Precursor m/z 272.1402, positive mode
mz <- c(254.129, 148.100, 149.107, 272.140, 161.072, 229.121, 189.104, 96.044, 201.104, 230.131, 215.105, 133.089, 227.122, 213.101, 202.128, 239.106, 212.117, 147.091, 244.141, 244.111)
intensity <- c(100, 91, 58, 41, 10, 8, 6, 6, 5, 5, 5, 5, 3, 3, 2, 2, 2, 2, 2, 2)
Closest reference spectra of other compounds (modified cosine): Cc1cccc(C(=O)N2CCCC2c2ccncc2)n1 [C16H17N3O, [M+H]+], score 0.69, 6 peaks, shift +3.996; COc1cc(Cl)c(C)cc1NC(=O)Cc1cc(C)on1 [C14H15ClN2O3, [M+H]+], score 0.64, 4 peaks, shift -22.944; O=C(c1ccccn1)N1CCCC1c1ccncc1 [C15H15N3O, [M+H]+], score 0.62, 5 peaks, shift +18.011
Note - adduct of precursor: [M+H]+
Neutral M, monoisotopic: 271.1321
Write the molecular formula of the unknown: C15H17N3O2
Neutral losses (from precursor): H2O (water) to 254.129
Which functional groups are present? amide; aniline nitrogen; benzene ring
Resolved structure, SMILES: N1CCCc2cc(NC(=O)Cc3cc(C)on3)ccc21
Instrument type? Bruker timsTOF Pro 2
Which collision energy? 20 eV
